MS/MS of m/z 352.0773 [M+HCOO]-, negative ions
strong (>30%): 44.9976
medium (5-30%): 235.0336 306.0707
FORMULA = C14H14FN3O2S
PRECURSOR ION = C15H15FN3O4S-
GROUPS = amide, benzene ring, thiazole, aryl fluoride
SMILES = CCNC(=O)c1nc(C(=O)NCc2ccccc2F)cs1
INSTRUMENT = Orbitrap ID-X
COLLISION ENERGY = 15% (normalized)
